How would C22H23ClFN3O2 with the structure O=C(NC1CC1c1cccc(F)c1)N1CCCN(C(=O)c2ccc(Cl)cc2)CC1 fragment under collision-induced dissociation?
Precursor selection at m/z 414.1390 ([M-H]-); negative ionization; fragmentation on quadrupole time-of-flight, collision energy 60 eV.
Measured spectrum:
111.0004 / 100
154.0070 / 8
176.0518 / 39
189.9879 / 4
220.0412 / 37
270.0154 / 23
CCS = 198.7
